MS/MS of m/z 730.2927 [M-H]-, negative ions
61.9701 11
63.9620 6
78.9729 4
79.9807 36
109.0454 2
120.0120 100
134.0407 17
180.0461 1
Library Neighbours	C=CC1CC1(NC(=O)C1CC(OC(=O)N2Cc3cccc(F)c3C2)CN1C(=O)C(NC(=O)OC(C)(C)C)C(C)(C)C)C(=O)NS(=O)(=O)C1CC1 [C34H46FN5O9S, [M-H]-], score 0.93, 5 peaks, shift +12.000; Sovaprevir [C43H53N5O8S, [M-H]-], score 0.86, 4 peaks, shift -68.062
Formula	C35H46FN5O9S
Smiles	CC(C)(C)OC(=O)NC1CCCCCC=CC2CC2(C(=O)NS(=O)(=O)C2CC2)NC(=O)C2CC(OC(=O)N3Cc4cccc(F)c4C3)CN2C1=O
Name	Danoprevir
Instrument	Orbitrap ID-X
Collision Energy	NCE 60
